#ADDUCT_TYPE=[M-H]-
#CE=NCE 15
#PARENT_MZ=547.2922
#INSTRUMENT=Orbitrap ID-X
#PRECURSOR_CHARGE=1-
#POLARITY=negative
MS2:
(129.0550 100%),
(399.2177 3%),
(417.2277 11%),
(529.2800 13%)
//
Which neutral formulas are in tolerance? C24H50Cl2N2O7 (-0.1 ppm), C33H47Cl2FO (+1.2 ppm), C30H44O9 (+1.7 ppm), C18H39F3N10O6 (-2.1 ppm), C19H43F2N8O6P (-3.0 ppm); 133 CHNOPSFCl formulas within 5 ppm
Formula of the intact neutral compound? C30H44O9
Losses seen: H2O (water) to 529.2800
Assign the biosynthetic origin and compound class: Terpenoids / Triterpenoids
Functional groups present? carboxylic acid, ketone, alcohol, steroid-type tetracycle
So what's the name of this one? 20-Hydroxylganoderic acid G
Can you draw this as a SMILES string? C(=O)(CC(C)C(=O)O)CC(C)(O)C1CC(=O)C2(C)C3=C(C(=O)C(O)C12C)C1(C)CCC(O)C(C)(C)C1CC3O
It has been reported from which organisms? Ganoderma lucidum
